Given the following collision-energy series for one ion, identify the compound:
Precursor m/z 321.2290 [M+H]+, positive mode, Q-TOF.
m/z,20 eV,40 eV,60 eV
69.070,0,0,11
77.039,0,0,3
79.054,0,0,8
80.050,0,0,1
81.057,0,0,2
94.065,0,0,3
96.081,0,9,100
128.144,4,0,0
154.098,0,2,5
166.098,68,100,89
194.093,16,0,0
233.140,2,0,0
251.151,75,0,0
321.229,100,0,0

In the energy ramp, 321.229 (C17H29N4O2+) starts as the base peak and 96.081 (C6H10N+) ends as it.
Q: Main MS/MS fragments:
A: 251.151 C12H19N4O2+, 194.093 C9H12N3O2+, 166.098 C8H12N3O+, 96.081 C6H10N+, 69.070 C5H9+
Q: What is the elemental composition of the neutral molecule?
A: C17H28N4O2
Q: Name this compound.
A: N-cyclopropyl-N-(3-methylbutan-2-yl)-2-{3-oxo-2H,3H,5H,6H,7H,8H,9H-[1,2,4]triazolo[4,3-a]azepin-2-yl}acetamide
Q: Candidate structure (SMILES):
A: CC(C)C(C)N(C(=O)Cn1nc2n(c1=O)CCCCC2)C1CC1
